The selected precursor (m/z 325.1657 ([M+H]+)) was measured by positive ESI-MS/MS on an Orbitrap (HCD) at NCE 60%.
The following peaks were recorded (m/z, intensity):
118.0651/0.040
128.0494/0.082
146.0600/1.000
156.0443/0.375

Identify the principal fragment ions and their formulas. 156.0443 C10H6NO+, 128.0494 C9H6N+, 118.0651 C8H8N+
Formula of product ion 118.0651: C8H8N+
If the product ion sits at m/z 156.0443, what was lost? C8H15N3O
What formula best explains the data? C18H20N4O2
Ring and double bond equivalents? 11
Proposed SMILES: O=C(c1cncc2ccccc12)N1CCC(N2CCNC2=O)CC1
